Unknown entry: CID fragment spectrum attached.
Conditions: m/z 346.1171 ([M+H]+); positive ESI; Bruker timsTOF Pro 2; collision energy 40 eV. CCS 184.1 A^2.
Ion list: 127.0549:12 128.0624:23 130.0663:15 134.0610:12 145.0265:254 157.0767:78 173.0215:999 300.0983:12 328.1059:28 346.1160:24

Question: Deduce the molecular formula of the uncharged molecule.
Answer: C18H14F3N3O
Question: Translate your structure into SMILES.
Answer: Cc1n[nH]c(-c2ccccc2)c1NC(=O)c1cccc(C(F)(F)F)c1
